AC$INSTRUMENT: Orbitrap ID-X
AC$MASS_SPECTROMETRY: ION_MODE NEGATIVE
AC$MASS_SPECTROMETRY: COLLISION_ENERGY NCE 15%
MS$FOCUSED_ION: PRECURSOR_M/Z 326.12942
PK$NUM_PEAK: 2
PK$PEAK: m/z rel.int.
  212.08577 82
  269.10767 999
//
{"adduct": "[M-H]-", "candidate_formulas": "C13H27ClNO4P (+0.2 ppm), C14H27Cl2NO3 (-0.3 ppm), C13H21N5O3S (+0.6 ppm), C10H19F6N3O2 (-4.4 ppm); 21 CHNOPSFCl formulas within 5 ppm", "formula": "C13H21N5O3S", "precursor_ion": "C13H20N5O3S-", "fragments": "269.10767 C11H17N4O2S-; 212.08577 C9H14N3OS-", "smiles": "C1CC(C)CCN1Cc1nnc(SCC(=O)NC(=O)NC)o1"}
